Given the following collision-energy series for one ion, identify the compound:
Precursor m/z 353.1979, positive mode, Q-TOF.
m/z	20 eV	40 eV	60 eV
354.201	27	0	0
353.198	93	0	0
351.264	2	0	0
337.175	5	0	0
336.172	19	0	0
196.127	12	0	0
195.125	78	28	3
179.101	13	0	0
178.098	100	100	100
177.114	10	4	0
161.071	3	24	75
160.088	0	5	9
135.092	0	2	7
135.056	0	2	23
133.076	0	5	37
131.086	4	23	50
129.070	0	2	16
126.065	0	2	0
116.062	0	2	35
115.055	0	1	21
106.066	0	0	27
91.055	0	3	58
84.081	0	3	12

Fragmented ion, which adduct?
[M+H]+
Formula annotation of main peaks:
336.172 C20H22N3O2+; 195.125 C9H15N4O+; 178.098 C9H12N3O+; 161.071 C9H9N2O+; 135.056 C7H7N2O+; 133.076 C8H9N2+; 131.086 C10H11+; 129.070 C10H9+
Formula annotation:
C20H24N4O2
Report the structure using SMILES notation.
C(=Cc1ccc(C)cc1)CC(=O)N1CCCCC1c1[nH]ncc1C(N)=O
